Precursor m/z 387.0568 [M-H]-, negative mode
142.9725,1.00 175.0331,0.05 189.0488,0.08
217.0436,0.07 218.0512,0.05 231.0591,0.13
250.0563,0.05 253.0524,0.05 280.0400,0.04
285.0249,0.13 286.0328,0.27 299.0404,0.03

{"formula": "C19H17ClN2O3S", "class": "Indoles and derivatives / Indolyl carboxylic acids and derivatives", "smiles": "CC(=O)Nc1cccc2c1c(Sc1ccc(Cl)cc1)c(C)n2CC(=O)O", "instrument": "Orbitrap ID-X", "collision_energy": "NCE 60"}
